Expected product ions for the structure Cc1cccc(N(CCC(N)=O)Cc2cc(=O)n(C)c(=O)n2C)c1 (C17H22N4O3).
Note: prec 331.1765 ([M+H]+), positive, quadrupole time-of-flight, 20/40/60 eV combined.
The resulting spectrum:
91.0551, 12.4
119.0735, 10.4
120.0817, 91.1
125.0716, 15.4
139.0875, 21.0
141.0667, 12.2
153.0668, 10.7
178.1106, 38.2
215.1182, 33.2
243.1131, 22.8
272.1395, 100.0
